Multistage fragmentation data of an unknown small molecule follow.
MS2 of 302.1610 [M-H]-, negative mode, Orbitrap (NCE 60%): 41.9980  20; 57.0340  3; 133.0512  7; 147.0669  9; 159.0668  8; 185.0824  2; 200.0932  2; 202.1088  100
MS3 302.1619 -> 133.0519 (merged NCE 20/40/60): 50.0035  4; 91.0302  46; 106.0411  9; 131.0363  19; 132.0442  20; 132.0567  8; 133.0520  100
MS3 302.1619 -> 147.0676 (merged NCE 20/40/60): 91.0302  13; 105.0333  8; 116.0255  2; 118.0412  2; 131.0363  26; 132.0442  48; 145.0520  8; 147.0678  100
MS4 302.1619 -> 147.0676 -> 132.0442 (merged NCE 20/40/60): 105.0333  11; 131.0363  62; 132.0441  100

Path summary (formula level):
C15H20N5O2- -(C9H15NO2)-> C6H5N4-
C15H20N5O2- -(C8H13NO2)-> C7H7N4- -(CH3)-> C6H4N4-
formula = C15H21N5O2
smiles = CC(C)(C)OC(=O)N1CCN(c2ncnc3cc[nH]c23)CC1
